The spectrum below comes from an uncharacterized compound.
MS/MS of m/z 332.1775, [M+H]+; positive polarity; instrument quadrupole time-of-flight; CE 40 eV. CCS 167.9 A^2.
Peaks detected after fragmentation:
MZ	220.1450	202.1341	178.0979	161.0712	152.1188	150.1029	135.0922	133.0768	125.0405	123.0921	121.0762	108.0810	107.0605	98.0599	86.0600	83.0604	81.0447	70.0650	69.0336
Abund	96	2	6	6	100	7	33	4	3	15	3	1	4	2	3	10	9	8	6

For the [M+H]+ case the neutral comes to 332.1775 - 1.0073 = 331.1702 Da.
formula_candidates=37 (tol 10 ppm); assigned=C18H22FN3O2; error=+1.9 ppm; rdbe=9
Consistent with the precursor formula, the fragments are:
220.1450 C12H18N3O+, loss of C6H5FO
150.1029 C8H12N3+, loss of C10H11FO2
135.0922 C8H11N2+, loss of C10H12FNO2
123.0921 C7H11N2+, loss of C11H12FNO2
83.0604 C4H7N2+, loss of C14H16FNO2
81.0447 C4H5N2+, loss of C14H18FNO2
70.0650 C4H8N+, loss of C14H15FN2O2
Product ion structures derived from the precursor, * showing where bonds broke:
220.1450 *CCCC(=O)N1CCCC(c2ccn[nH]2)C1
150.1029 *N1CCCC(c2ccn[nH]2)C1
135.0922 *CCCC(C*)c1ccn[nH]1
83.0604 *C(*)c1ccn[nH]1
Identified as c1cn[nH]c1C1CCCN(C(=O)CCCOc2cccc(F)c2)C1 (molecular formula C18H22FN3O2).
